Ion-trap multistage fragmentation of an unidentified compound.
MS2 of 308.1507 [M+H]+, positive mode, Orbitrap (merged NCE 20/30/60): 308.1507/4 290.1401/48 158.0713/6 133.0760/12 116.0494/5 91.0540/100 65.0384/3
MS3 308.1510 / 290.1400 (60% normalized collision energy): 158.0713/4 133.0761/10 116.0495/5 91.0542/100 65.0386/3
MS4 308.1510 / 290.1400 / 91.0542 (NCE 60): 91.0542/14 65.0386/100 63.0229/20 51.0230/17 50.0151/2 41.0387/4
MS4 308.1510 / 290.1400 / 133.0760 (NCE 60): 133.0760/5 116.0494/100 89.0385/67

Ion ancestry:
C17H18N5O+, minus H2O gives C17H16N5+, minus C10H9N5 gives C7H7+
FORMULA	C17H17N5O
SMILES	Nc1nc(NCc2ccccc2)nc(-c2ccccc2CO)n1
NAME	Ogerin
